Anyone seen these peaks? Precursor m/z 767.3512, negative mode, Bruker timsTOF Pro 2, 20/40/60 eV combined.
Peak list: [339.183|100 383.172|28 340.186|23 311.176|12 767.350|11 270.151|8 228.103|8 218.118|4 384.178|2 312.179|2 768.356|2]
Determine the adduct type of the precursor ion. [2M-H]-. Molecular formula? C20H24N4O4. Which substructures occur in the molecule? carboxylic acid; amide; benzene ring; piperidine. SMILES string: O=C(O)c1cn(C2CCCN(C(=O)c3ccc(C4CCOCC4)cc3)C2)nn1.
